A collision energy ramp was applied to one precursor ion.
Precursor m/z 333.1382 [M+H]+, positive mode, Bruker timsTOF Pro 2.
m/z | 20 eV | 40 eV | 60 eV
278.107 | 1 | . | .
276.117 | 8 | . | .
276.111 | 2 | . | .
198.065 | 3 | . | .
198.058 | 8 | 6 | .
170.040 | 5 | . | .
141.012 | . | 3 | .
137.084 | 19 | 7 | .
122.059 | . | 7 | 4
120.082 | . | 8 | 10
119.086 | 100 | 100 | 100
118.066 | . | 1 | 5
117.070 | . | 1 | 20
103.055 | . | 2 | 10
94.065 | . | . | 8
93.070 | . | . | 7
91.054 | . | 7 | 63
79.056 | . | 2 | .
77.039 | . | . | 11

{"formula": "C16H20N4O2S", "smiles": "Cc1cccc(C)c1CN(C)C(=O)NCc1nc(C(N)=O)cs1"}
